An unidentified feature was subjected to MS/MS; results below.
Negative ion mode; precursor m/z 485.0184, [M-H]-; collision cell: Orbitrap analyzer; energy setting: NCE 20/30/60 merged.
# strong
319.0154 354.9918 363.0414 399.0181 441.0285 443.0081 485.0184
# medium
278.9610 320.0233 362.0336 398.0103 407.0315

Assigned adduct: [M-H]-. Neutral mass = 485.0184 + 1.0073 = 486.0257 Da.
Candidates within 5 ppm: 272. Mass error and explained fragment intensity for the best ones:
C16H13ClFN6O7P +0.2 ppm, 84%
C15H15Cl2F3N6O3S +0.3 ppm, 84%
C16H13ClF2N8O2S2 -0.6 ppm, 84%
C24H16Cl2O7 -3.4 ppm, 100%
Highest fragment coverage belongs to C24H16Cl2O7, which deviates by -3.4 ppm and has RDBE 16.
Interpreting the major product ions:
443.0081 C22H13Cl2O6-, loss of ketene (C2H2O)
441.0285 C23H15Cl2O5-, loss of carbon dioxide (CO2)
399.0181 C21H13Cl2O4-, loss of C3H2O3
363.0414 C21H12ClO4-, loss of C3H3ClO3
354.9918 C19H9Cl2O3-, loss of C5H6O4
Record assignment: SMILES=CC(=O)Oc1cc2c(cc1Cl)C(c1ccccc1C(=O)O)c1cc(Cl)c(OC(C)=O)cc1O2; formula=C24H16Cl2O7
Chemical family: 1-benzopyrans
